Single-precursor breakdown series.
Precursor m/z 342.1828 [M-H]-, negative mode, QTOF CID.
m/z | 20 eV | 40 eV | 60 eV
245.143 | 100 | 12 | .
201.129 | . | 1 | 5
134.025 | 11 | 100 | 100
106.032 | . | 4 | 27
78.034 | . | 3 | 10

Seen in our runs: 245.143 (C15H19NO2-) tops the low-energy scan, 134.025 (C7H4NO2-) tops the high-energy scan.
FRAGMENTS	245.143 C15H19NO2-, 134.025 C7H4NO2-, 78.034 C5H4N-
FORMULA	C19H25N3O3
SMILES	n1nc(COc2ccc(NC(=O)CCC3CCCCC3)cc2)oc1C
